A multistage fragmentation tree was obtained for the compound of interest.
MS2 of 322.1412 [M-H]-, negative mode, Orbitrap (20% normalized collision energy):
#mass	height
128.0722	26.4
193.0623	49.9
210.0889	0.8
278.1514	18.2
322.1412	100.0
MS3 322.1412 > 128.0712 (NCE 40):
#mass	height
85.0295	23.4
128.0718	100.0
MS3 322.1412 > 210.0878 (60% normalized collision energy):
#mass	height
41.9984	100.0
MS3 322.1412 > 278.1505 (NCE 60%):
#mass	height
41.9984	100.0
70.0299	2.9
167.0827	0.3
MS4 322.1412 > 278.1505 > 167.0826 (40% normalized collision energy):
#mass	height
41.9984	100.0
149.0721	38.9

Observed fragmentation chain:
C15H20N3O5- -(C9H10N2O3)-> C6H10NO2-
C15H20N3O5- -(C6H8O2)-> C9H12N3O3-
C15H20N3O5- -(CO2)-> C14H20N3O3- -(C6H9NO)-> C8H11N2O2-
Provide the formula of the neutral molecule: C15H21N3O5. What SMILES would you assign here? CC1(C(=O)O)CCN(C(=O)C2CCC3(CC2)NC(=O)NC3=O)C1.
